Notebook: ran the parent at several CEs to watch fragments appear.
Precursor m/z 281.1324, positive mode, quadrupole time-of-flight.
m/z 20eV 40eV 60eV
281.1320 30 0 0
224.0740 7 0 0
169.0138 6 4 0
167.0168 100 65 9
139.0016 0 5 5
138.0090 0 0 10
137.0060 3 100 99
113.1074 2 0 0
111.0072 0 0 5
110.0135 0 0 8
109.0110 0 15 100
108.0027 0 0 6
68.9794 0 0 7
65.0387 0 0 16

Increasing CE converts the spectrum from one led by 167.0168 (C8H7O2S+) to one led by 109.0110 (C6H5S+).
- Precursor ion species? [M+H]+
- Assign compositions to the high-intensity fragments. 167.0168 C8H7O2S+, 137.0060 C7H5OS+, 109.0110 C6H5S+, 65.0387 C5H5+
- Give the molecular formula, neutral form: C14H20N2O2S
- Resolved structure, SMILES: CC1CN(C(=O)c2cc3c(s2)CCOC3)CC(C)N1
